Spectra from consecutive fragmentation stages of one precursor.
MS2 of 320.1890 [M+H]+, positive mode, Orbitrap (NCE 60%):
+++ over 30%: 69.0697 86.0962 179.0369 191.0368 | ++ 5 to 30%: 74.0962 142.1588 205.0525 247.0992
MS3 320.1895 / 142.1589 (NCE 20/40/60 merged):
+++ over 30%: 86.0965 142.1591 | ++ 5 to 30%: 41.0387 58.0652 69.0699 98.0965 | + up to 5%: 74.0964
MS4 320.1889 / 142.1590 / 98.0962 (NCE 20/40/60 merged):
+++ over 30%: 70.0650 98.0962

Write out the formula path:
C18H27ClN3+, minus C9H7ClN2 gives C9H20N+, minus C3H8 gives C6H12N+
Question: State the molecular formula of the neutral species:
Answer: C18H26ClN3
Question: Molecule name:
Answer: Chloroquine
Question: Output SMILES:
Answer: CCN(CC)CCCC(C)Nc1ccnc2cc(Cl)ccc12
